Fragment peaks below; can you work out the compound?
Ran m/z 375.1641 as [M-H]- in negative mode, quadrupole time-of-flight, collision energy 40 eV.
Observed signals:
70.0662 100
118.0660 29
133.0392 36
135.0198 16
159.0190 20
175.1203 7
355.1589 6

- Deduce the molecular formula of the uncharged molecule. C19H22F2N4O2
- Any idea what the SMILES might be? O=C(Nc1cccnc1OCC(F)F)N1CCCN(c2ccccc2)CC1
